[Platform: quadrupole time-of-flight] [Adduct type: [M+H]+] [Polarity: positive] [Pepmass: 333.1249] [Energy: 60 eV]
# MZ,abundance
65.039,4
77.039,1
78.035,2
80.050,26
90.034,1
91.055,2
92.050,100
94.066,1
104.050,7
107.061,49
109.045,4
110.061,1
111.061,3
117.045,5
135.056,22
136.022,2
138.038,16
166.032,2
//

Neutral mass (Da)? 332.1170. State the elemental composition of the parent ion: C15H20F3N2OS+. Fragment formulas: 138.038 C7H8NS+, 135.056 C7H7N2O+, 107.061 C6H7N2+, 104.050 C7H6N+. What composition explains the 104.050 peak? C7H6N+. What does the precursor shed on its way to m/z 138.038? C8H12F3NO. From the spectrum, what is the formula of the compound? C15H19F3N2OS. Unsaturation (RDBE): 6. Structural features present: amide, thioether, pyridine, trifluoromethyl. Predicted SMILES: CSCc1cccnc1C(=O)NC1CCC(C(F)(F)F)CC1.
